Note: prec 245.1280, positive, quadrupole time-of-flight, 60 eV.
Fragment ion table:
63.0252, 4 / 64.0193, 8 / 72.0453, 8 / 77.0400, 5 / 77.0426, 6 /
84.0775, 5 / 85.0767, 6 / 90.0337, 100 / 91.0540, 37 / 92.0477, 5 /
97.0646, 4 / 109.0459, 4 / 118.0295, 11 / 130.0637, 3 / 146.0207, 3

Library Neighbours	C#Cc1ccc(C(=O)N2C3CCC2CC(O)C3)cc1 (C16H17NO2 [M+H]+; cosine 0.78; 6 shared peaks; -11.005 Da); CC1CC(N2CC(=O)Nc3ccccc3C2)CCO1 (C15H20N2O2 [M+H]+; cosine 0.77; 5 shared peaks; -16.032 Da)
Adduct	[M+H-NH3]+
Neutral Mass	261.1477
Formula	C14H19N3O2
Fragments	146.0207 C8H4NO2+, 130.0637 C9H8N+, 97.0646 C6H9O+, 92.0477 C6H6N+, 90.0337 C6H4N+, 72.0453 C3H6NO+, 64.0193 C4H2N+
Rdbe	7
Smiles	C1(C)CCCN(C(=O)c2cccc(NC(N)=O)c2)C1
